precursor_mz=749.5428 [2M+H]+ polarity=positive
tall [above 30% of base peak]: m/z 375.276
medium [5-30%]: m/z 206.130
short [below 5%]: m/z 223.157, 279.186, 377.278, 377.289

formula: C21H34N4O2
precursor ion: C42H69N8O4+
fragments: 375.276 C21H35N4O2+, 223.157 C11H19N4O+, 206.130 C11H16N3O+
smiles: Cn1cc(NC(=O)NC2CCOC3(CCCCC3)C2)c(C2CCCCC2)n1
instrument: Bruker timsTOF Pro 2
collision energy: stepped 20/40/60 eV
ccs: 292.3
